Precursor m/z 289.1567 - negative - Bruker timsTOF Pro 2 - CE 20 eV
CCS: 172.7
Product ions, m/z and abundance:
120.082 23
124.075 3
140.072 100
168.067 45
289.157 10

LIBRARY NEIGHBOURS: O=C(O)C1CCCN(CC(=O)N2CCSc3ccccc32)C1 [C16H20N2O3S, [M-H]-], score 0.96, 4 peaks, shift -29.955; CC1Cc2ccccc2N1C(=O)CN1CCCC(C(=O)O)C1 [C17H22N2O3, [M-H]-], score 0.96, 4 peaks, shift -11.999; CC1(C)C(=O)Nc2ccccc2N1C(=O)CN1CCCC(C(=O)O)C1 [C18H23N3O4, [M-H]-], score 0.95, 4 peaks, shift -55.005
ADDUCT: [M-H]-
CANDIDATE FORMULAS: C16H22N2O3 (+3.2 ppm), C11H23ClN6O (+6.2 ppm), C13H26N2O3S (-8.4 ppm), C9H19FN8O2 (+8.5 ppm), C11H20F2N6O (-9.3 ppm); 15 CHNOPSFCl formulas within 10 ppm
FORMULA: C16H22N2O3
FRAGMENTS: 168.067 C8H10NO3-, 140.072 C7H10NO2-, 120.082 C8H10N-
GROUPS: carboxylic acid; amide; tertiary amine; benzene ring; piperidine
SMILES: CCN(C(=O)CN1CCCCC1C(=O)O)c1ccccc1
